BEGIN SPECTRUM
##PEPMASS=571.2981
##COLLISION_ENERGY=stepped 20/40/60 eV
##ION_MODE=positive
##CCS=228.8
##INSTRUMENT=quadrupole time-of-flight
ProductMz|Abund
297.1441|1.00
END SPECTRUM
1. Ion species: [2M+Na]+
2. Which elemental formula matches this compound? C13H18N6O
3. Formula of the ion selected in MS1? C26H36N12NaO2+
4. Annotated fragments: 297.1441 C13H18N6NaO+
